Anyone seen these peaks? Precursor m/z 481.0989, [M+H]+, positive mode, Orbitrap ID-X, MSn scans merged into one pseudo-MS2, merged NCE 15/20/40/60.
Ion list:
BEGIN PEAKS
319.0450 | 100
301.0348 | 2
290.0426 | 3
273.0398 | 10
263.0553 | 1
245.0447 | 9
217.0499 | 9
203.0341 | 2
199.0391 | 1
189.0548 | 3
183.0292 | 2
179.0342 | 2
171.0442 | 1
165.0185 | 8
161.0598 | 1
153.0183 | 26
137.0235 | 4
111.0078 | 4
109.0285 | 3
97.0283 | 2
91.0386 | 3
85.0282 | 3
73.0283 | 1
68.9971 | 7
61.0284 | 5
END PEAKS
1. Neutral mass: 480.0904
2. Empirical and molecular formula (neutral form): C21H20O13
3. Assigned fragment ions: 319.0450 C15H11O8+, 273.0398 C14H9O6+, 165.0185 C8H5O4+, 153.0183 C7H5O4+, 111.0078 C5H3O3+, 68.9971 C3HO2+, 61.0284 C2H5O2+
4. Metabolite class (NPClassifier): Shikimates and Phenylpropanoids; Flavonoids
5. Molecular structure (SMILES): O=c1c(OC2OC(CO)C(O)C(O)C2O)c(-c2cc(O)c(O)c(O)c2)oc2cc(O)cc(O)c12
6. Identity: myricetin-3-O-hexoside
7. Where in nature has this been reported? Betula pubescens, Betula pendula, Vitis vinifera and 58 more
